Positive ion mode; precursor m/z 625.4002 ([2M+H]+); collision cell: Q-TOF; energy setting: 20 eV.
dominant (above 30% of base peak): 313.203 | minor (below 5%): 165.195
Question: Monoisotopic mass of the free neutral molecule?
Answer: 312.1950
Question: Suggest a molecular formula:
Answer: C18H24N4O
Question: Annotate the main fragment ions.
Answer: 313.203 C18H25N4O+
